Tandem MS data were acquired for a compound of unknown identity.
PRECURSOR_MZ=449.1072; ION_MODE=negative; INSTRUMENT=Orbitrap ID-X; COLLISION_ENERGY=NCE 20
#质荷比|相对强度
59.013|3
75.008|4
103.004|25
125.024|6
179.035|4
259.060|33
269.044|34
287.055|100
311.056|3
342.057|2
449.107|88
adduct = [M-H]-
diagnostic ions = 59.013 = acetate or sugar cross-ring ion
formula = C21H22O11
rdbe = 11
class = Flavonoids / Flavonoid glycosides
np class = Shikimates and Phenylpropanoids / Flavonoids / Aurones
smiles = O=C1c2c(OC3OC(CO)C(O)C(O)C3O)cc(O)cc2OC1(O)Cc1ccc(O)cc1
name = Hovetrichoside C
reported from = Hovenia trichocarpa
